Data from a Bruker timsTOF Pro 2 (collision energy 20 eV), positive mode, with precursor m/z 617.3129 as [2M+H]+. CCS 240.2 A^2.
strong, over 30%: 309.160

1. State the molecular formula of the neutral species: C19H20N2O2
2. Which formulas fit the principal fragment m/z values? 309.160 C19H21N2O2+
